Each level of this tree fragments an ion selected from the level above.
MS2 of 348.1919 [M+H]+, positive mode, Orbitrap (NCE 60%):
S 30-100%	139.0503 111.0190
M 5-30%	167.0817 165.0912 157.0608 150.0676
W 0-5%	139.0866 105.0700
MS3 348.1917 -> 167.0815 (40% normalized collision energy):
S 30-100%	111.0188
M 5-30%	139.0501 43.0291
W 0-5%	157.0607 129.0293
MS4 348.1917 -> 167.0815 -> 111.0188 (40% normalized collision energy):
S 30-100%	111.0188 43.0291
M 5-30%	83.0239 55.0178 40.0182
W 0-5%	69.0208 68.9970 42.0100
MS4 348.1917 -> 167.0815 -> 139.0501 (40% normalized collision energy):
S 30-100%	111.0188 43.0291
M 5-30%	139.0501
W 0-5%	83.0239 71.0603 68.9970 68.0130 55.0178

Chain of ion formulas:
C18H26N3O4+ -(C10H15NO2)-> C8H11N2O2+ -(C4H8)-> C4H3N2O2+
C18H26N3O4+ -(C10H15NO2)-> C8H11N2O2+ -(C2H4)-> C6H7N2O2+
Which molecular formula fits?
C18H25N3O4
Report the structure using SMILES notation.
CCOc1nn(CC)cc1C(=O)NCCc1ccc(OC)c(OC)c1
